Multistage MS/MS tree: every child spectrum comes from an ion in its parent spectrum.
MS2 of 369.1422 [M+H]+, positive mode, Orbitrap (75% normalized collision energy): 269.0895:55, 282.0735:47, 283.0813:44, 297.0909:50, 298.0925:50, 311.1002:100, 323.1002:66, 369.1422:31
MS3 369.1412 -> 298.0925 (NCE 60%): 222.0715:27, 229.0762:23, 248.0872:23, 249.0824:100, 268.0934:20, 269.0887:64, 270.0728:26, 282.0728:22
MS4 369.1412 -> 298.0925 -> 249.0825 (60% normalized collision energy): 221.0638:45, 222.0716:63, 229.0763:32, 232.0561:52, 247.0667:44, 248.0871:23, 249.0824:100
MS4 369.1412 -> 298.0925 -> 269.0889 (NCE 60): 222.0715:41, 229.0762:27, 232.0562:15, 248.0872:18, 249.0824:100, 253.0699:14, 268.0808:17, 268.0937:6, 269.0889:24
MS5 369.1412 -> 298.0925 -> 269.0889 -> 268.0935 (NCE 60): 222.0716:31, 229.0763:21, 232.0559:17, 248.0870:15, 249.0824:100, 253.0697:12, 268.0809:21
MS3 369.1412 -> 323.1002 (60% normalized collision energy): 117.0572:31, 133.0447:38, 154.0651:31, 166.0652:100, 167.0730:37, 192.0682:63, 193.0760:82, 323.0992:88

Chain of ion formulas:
C21H19F2N2O2+ -(C4H7O)-> C17H12F2N2O+ -(CH2FO)-> C16H10FN2+
C21H19F2N2O2+ -(C4H7O)-> C17H12F2N2O+ -(CHO)-> C16H11F2N2+
C21H19F2N2O2+ -(C2H6O)-> C19H13F2N2O+
1. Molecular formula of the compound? C21H18F2N2O2
2. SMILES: c1cc(-c2ccc(N3CCOCC3)cc2)c(-c2cc(F)c(O)c(F)c2)cn1
